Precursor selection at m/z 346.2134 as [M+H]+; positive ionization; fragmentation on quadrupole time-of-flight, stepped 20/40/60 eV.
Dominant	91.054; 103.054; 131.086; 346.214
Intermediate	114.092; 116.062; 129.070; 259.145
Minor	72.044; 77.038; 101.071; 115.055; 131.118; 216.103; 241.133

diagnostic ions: 77.038 = phenyl
formula: C19H27N3O3
groups: amide; tertiary amine; benzene ring; morpholine
smiles: O=C(CNC(=O)C1(c2ccccc2)CCC1)NCCN1CCOCC1
